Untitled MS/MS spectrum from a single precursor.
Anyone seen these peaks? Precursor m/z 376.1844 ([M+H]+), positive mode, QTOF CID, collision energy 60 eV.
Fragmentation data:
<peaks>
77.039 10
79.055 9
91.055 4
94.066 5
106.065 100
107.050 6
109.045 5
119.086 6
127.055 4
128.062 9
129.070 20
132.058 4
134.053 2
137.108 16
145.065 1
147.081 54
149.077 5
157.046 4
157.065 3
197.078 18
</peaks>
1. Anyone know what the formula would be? C20H23F2N3O2
2. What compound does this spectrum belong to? 1-[6-(difluoromethoxy)-1,2,3,4-tetrahydronaphthalen-1-yl]-3-methyl-3-[(5-methylpyridin-2-yl)methyl]urea
3. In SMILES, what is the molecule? Cc1ccc(CN(C)C(=O)NC2CCCc3cc(OC(F)F)ccc32)nc1
